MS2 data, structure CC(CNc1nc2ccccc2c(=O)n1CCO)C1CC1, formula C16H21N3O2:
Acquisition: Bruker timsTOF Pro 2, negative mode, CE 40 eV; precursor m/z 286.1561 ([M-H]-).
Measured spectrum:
Masse 116.038 Int. 0.513 <C7H4N2->; Masse 118.029 Int. 0.119; Masse 160.028 Int. 1.000; Masse 161.035 Int. 0.518; Masse 174.043 Int. 0.517; Masse 187.051 Int. 0.160 <C10H7N2O2->; Masse 188.059 Int. 0.295 <C10H8N2O2->; Masse 286.157 Int. 0.852 <C16H20N3O2->
Collision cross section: 169.4
